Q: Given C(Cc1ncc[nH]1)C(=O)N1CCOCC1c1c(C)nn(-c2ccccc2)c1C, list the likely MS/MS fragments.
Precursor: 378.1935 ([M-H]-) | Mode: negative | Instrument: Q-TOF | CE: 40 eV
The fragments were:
121.0409,100|142.0669,44|139.0516,38|213.1036,31|93.0466,23|119.0612,22|95.0618,20|226.1347,14
